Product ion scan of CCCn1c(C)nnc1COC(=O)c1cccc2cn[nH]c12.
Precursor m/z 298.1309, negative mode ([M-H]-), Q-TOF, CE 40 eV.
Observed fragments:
83.061(4),
116.038(16) [C7H4N2-],
117.046(100) [C7H5N2-],
145.039(8) [C8H5N2O-],
161.036(7) [C8H5N2O2-]
Collision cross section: 169.0
